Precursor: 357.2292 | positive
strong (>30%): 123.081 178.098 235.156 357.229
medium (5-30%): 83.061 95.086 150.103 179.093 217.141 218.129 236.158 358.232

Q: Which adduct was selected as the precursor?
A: [M+H]+
Q: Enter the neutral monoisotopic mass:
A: 356.2212
Q: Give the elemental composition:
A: C20H28N4O2
Q: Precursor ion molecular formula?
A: C20H29N4O2+
Q: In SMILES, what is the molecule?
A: Cn1ccnc1C1C(NC(=O)C=C2CCCCC2)CCC(=O)N1C1CC1
Q: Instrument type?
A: Bruker timsTOF Pro 2
Q: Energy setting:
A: 20/40/60 eV combined
Q: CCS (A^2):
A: 192.2
